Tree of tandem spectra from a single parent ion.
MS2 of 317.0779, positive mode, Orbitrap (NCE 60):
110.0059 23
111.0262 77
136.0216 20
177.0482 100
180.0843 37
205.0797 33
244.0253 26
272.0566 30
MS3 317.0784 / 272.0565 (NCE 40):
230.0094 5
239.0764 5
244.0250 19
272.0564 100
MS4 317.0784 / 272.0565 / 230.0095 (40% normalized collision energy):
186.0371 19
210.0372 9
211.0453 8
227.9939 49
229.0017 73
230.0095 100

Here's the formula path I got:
C16H17N2OS2+, minus CH3NO gives C15H14NS2+, minus C3H6 gives C12H8NS2+
Question: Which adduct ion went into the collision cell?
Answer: [M+H]+
Question: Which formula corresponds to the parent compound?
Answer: C16H16N2OS2
Question: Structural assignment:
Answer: CC1N=C(c2cccs2)c2c(sc3c2CCCC3)NC1=O
